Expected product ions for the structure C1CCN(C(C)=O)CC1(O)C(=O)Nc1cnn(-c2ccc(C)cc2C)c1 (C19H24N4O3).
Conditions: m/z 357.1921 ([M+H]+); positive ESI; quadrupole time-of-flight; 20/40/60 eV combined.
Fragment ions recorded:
large [above 30% of base peak]: m/z 100.0761 [C5H10NO+]	188.1184 [C11H14N3+]	214.0978 [C12H12N3O+]	315.1821 [C17H23N4O2+]	357.1926 [C19H25N4O3+]
medium [5-30%]: m/z 84.0813 [C5H10N+]	110.0604 [C6H8NO+]	132.0811	142.0866 [C7H12NO2+]	144.0778	171.0901	199.0761	216.1136 [C12H14N3O+]	297.1716 [C17H21N4O+]
